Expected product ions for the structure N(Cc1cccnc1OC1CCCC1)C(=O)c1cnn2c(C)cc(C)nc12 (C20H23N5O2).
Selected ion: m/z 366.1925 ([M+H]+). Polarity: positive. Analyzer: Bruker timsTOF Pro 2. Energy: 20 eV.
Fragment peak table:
298.131 100
174.067 99
191.093 59
108.045 26
176.108 17
280.120 10
148.087 4
366.191 4
255.125 3
CCS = 190.6
